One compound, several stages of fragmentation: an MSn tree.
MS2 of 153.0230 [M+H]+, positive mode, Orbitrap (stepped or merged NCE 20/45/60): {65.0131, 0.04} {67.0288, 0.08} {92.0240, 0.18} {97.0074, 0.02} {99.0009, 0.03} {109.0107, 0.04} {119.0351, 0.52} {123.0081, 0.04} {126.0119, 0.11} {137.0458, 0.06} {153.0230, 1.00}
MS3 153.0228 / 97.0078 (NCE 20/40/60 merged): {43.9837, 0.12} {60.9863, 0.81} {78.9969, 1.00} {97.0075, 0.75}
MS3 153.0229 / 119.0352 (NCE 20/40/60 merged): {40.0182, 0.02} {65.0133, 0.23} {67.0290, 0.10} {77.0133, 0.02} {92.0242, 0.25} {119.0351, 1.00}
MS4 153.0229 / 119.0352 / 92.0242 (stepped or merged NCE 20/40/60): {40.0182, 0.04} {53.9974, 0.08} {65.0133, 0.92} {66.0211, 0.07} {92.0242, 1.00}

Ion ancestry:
C5H5N4S+, minus H2S gives C5H3N4+, minus CHN gives C4H2N3+
{"formula": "C5H4N4S", "smiles": "Sc1ncnc2nc[nH]c12", "name": "mercaptopurine"}
